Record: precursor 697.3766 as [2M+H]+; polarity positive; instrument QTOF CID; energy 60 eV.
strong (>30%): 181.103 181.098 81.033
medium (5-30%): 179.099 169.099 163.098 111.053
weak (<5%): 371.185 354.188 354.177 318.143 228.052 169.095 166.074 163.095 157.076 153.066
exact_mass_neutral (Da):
348.1838
What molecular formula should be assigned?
C22H24N2O2
Known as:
2-[(1-{[1,1'-biphenyl]-4-yl}ethyl)amino]-N-[(furan-2-yl)methyl]-N-methylacetamide
What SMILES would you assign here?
CC(NCC(=O)N(C)Cc1ccco1)c1ccc(-c2ccccc2)cc1
